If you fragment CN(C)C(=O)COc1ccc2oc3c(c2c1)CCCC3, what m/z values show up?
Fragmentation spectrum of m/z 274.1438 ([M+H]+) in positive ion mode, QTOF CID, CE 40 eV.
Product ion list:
87.068 3
91.055 4
115.055 4
123.045 3
128.063 5
131.050 4
143.051 5
145.065 6
147.045 5
160.053 100
171.082 42
173.061 9
173.097 30
187.076 23
188.084 38
201.092 27
